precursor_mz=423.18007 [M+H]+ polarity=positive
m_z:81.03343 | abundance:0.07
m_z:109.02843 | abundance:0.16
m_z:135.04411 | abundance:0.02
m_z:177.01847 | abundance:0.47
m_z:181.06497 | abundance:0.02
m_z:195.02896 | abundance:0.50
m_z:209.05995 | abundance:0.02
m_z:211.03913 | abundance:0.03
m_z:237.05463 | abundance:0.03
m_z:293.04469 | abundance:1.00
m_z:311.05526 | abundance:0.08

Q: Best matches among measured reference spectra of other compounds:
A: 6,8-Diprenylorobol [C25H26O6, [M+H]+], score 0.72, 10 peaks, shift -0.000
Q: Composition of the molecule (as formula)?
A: C25H26O6
Q: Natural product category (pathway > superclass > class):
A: Shikimates and Phenylpropanoids; Isoflavonoids
Q: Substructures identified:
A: phenol; benzene ring; prenyl
Q: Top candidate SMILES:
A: CC(C)=CCc1c(O)c(CC=C(C)C)c2occ(-c3ccc(O)cc3O)c(=O)c2c1O
Q: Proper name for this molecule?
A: 8-prenylluteone
Q: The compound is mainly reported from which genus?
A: Erythrina
Q: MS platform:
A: Orbitrap ID-X
Q: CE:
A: 60% (normalized)
